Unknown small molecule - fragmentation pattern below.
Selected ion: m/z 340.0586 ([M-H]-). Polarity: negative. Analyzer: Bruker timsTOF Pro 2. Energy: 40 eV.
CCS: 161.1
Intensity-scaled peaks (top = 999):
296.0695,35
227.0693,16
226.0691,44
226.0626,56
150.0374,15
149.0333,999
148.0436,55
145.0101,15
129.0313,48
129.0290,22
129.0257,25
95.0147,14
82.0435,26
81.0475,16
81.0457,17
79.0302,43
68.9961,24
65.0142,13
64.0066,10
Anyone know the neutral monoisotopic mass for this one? 341.0657. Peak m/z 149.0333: C5H4F3N2-. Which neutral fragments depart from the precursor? CO2 (carbon dioxide) to 296.0695. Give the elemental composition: C11H14F3N3O4S. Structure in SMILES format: Cn1ncc(S(=O)(=O)N2CCCC(C(=O)O)C2)c1C(F)(F)F.
